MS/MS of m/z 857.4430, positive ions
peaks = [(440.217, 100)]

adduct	[2M+Na]+
formula	C22H31N3O5
instrument	Bruker timsTOF Pro 2
collision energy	20 eV
ccs	285.9
